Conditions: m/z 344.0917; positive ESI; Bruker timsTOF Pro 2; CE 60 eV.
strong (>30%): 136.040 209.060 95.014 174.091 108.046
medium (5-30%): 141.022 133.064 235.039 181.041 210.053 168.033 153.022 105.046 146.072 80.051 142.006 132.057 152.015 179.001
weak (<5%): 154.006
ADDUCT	[M+H]+
FORMULA	C16H14ClN5O2
SMILES	Cc1nc(-c2ccc(NC(=O)c3ccc(=O)n(C)c3)cc2Cl)n[nH]1
NAME	N-[3-chloro-4-(5-methyl-1H-1,2,4-triazol-3-yl)phenyl]-1-methyl-6-oxo-1,6-dihydropyridine-3-carboxamide
